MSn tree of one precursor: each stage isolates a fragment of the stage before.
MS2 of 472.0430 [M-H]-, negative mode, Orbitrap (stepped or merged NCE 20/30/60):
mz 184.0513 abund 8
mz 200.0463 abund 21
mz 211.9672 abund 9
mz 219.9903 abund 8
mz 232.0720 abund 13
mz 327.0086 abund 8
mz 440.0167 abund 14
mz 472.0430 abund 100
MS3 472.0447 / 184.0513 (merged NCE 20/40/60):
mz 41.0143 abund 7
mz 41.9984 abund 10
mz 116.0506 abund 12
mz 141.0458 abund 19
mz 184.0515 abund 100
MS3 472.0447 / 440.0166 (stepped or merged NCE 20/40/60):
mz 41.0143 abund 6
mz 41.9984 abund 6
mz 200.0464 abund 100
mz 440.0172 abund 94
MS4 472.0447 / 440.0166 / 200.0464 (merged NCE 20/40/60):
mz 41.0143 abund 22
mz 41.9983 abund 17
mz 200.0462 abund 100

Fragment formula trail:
C20H15Cl2F3N3O3-, minus C10H9Cl2F3O2 gives C10H6N3O-
C20H15Cl2F3N3O3-, minus CH4O gives C19H11Cl2F3N3O2-, minus C9H5Cl2F3 gives C10H6N3O2-
{"formula": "C20H16Cl2F3N3O3", "class": "Benzene and substituted derivatives / Benzoic acids and derivatives", "smiles": "CON=CNC(=O)c1ccc(C2=NOC(c3cc(Cl)cc(Cl)c3)(C(F)(F)F)C2)cc1C", "name": "Fluxametamide"}
